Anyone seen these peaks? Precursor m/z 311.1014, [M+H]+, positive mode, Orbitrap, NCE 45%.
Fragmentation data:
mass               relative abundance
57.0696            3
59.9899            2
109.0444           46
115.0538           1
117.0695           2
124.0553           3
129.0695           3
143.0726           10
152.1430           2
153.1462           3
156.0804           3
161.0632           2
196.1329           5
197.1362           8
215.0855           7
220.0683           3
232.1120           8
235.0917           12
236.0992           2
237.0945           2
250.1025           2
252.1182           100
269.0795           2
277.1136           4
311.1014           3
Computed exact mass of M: 310.0940. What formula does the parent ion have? C18H16FN2S+. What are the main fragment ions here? 252.1182 C17H15FN+; 235.0917 C17H12F+; 109.0444 C7H6F+. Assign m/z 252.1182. C17H15FN+. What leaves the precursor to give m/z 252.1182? CHNS. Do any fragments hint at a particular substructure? 109.0444 = fluorobenzyl; 57.0696 = butyl cation. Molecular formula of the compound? C18H15FN2S. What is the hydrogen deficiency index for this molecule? 12. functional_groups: benzene ring; aryl fluoride. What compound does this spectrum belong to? 4-(4-fluorophenyl)-3,4,5,6-tetrahydrobenzo[h]quinazoline-2(1H)-thione. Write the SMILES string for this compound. c1(F)ccc(C2NC(=S)NC3=C2CCc2ccccc23)cc1.
